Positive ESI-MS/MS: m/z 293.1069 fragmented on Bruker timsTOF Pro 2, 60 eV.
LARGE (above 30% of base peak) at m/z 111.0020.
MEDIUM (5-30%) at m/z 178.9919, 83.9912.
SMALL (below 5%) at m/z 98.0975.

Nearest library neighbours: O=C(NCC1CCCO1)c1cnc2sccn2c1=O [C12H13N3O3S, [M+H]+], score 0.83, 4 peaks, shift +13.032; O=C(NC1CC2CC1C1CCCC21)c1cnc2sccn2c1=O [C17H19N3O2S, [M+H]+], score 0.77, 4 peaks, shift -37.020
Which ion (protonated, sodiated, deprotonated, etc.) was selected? [M+H]+
If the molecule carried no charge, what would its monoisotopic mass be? 292.0994
Formula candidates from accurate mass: C13H16N4O2S (+0.8 ppm), C10H17FN4O3S (-3.1 ppm), C12H21Cl2F3 (+8.2 ppm); 40 CHNOPSFCl formulas within 10 ppm
What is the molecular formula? C13H16N4O2S
Key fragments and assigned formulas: 178.9919 C7H3N2O2S+
Best-matching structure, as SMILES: O=C(NCC1CCCNC1)c1cnc2sccn2c1=O
